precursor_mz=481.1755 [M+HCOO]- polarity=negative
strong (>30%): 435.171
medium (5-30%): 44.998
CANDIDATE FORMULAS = C17H26F2N4O7 (+0.8 ppm), C13H31ClFN6O5P (+1.6 ppm), C20H28N4O5S (-1.7 ppm); 99 CHNOPSFCl formulas within 5 ppm
FORMULA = C20H28N4O5S
FRAGMENTS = 435.171 C20H27N4O5S-
NEUTRAL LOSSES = CH2O2 (formic acid from the adduct) to 435.171
SMILES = COc1cc(NC(=O)C2CCN(S(=O)(=O)c3cn(C(C)C)cn3)CC2)cc(OC)c1
NAME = N-(3,5-DIMETHOXYPHENYL)-1-{[1-(PROPAN-2-YL)-1H-IMIDAZOL-4-YL]SULFONYL}PIPERIDINE-4-CARBOXAMIDE
INSTRUMENT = Orbitrap ID-X
COLLISION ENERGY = NCE 20
